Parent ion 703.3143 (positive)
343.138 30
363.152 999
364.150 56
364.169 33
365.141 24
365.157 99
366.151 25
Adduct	[2M+Na]+
Formula	C17H25FN2O2S
Instrument	Bruker timsTOF Pro 2
Collision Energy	20/40/60 eV combined
Ccs	267.1
